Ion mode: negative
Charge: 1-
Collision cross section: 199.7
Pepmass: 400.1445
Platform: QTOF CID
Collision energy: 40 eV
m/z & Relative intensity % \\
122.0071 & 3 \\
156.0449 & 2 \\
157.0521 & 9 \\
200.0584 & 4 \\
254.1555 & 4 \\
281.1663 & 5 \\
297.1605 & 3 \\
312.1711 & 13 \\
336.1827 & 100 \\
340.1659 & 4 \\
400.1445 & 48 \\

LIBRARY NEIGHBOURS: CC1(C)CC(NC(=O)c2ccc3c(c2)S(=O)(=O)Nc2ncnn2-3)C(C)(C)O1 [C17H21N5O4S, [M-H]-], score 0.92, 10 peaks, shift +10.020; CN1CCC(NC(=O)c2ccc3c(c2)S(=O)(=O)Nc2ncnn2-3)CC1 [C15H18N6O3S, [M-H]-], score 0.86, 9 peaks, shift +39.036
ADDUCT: [M-H]-
FORMULA: C19H23N5O3S
FRAGMENTS: 336.1827 C19H22N5O-; 254.1555 C17H20NO-; 200.0584 C9H6N5O-; 157.0521 C8H5N4-
NEUTRAL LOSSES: O2S (sulfur dioxide) to 336.1827
SMILES: O=C(NC1CCCCC12CCCC2)c1ccc2c(c1)S(=O)(=O)Nc1ncnn1-2
